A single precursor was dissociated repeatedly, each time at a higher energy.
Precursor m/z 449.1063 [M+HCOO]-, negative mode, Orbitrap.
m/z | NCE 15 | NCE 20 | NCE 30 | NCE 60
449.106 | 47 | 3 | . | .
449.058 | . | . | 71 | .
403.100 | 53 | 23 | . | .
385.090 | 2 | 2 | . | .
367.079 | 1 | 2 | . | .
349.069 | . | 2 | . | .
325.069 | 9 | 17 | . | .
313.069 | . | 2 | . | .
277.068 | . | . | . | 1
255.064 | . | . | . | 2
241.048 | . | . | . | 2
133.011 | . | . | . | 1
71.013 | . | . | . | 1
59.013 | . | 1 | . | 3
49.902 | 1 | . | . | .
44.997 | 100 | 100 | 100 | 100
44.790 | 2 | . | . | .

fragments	403.100 C21H20FO5S-
formula	C21H21FO5S
class	Organooxygen compounds / Carbohydrates and carbohydrate conjugates
smiles	OCC1OC(c2ccc(F)c(Cc3cc4ccccc4s3)c2)C(O)C(O)C1O
name	Ipragliflozin
